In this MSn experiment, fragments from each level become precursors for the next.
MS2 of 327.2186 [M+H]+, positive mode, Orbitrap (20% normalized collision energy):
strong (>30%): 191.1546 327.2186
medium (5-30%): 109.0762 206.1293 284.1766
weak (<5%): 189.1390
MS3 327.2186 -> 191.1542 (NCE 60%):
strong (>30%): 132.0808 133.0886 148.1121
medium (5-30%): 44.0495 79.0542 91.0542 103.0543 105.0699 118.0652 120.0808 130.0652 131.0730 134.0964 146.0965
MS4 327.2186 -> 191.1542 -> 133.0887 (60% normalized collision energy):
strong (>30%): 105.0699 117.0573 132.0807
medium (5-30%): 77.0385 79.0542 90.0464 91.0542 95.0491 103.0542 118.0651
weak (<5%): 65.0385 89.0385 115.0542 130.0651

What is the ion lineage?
C19H27N4O+ -(C7H8N2O)-> C12H19N2+ -(C3H8N)-> C9H11N+
FORMULA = C19H26N4O
SMILES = Cc1cccc(N2CCN(C(=O)Cc3c(C)n[nH]c3C)CC2)c1C
NAME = 2-(3,5-dimethyl-1H-pyrazol-4-yl)-1-[4-(2,3-dimethylphenyl)piperazin-1-yl]ethan-1-one
